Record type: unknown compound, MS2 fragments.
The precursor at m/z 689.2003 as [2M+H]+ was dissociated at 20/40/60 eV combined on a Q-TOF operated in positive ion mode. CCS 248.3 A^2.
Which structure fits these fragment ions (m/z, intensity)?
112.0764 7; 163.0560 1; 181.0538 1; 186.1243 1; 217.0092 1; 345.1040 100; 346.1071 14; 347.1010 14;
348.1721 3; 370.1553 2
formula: C15H21ClN2O3S
smiles: CC(C)c1ccc(Cl)c(S(=O)(=O)NC2CCC(=O)N(C)C2)c1
